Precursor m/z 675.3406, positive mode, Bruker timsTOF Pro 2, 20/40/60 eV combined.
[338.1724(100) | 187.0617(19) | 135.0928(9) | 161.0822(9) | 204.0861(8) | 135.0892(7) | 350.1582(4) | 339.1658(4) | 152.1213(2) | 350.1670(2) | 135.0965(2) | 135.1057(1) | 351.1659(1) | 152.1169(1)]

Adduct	[2M+H]+
Neutral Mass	337.1651
Formula	C17H19N7O
Fragments	338.1724 C17H20N7O+; 204.0861 C9H10N5O+; 187.0617 C9H7N4O+; 161.0822 C8H9N4+; 135.0928 C8H11N2+
Groups	urea; pyridine; pyrazole
Smiles	Cn1ncc2c1CCCC2NC(=O)Nc1ccc(-n2cccn2)nc1
